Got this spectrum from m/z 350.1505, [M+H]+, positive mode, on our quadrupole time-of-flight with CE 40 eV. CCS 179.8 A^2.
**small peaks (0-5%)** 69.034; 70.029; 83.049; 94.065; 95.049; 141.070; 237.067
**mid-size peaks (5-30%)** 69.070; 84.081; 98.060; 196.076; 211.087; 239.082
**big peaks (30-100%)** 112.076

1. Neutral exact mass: 349.1426
2. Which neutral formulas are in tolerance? C13H25ClN5O2P (-0.6 ppm), C20H19N3O3 (+1.7 ppm), C12H26F2NO6P (-9.6 ppm); 66 CHNOPSFCl formulas within 10 ppm
3. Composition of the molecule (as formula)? C20H19N3O3
4. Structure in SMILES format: CC1(c2nc(-c3cccc(Oc4ccccc4)c3)no2)CCC(=O)NC1
